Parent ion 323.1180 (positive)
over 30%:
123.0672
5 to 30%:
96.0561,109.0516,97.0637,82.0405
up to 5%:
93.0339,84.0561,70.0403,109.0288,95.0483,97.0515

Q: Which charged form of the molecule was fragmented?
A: [M+H]+
Q: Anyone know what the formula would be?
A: C14H18N4O3S
Q: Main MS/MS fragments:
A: 123.0672 C5H7N4+, 109.0516 C4H5N4+, 96.0561 C4H6N3+
Q: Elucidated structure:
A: CC(C)Oc1ccc(S(=O)(=O)N2CCCn3ncnc32)cc1
Q: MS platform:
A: Bruker timsTOF Pro 2
Q: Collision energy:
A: 60 eV
